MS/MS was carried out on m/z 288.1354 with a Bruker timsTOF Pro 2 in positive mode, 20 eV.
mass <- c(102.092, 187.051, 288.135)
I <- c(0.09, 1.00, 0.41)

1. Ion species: [M+H]+
2. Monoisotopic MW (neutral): 287.1270
3. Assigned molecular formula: C15H17N3O3
4. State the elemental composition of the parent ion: C15H18N3O3+
5. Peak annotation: 187.051 C10H7N2O2+; 102.092 C5H12NO+
6. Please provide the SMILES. C1N(C(=O)c2cnc3nc(C)ccc3c2O)CC1(C)OC
